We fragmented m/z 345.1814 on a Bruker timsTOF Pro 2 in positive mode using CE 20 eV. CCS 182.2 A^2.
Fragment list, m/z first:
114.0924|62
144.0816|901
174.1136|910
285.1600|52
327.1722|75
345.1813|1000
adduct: [M+H]+
neutral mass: 344.1736
candidate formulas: C12H24N8O2S (-0.5 ppm), C11H26ClFN6O3 (+0.7 ppm), C19H24N2O4 (+1.5 ppm), C22H23F3 (-3.1 ppm), C17H29O5P (-3.3 ppm); 52 CHNOPSFCl formulas within 10 ppm
formula: C19H24N2O4
fragments: 327.1722 C19H23N2O3+; 285.1600 C17H21N2O2+; 174.1136 C8H16NO3+; 144.0816 C10H10N+; 114.0924 C6H12NO+
neutral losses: H2O (water) to 327.1722; C2H4O2 (acetic acid) to 285.1600
groups: carboxylic acid, amide, benzene ring, indole
smiles: C1CCC(CN(CCC(=O)O)C(=O)Cc2cn(C)c3ccccc23)O1
